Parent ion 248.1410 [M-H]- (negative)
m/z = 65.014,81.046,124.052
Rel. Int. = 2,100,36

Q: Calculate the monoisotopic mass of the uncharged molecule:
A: 249.1477
Q: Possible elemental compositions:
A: C13H19N3O2 (+2.2 ppm), C10H20FN3O3 (-2.4 ppm), C11H24NO3P (-4.4 ppm), C8H20ClN7 (+5.6 ppm); 5 CHNOPSFCl formulas within 10 ppm
Q: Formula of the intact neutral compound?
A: C13H19N3O2
Q: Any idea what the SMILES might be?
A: Cc1cc(NC(=O)CC2CCCCC2)nc(=O)[nH]1
Q: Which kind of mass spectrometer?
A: Bruker timsTOF Pro 2
Q: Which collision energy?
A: 60 eV
Q: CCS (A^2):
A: 166.3
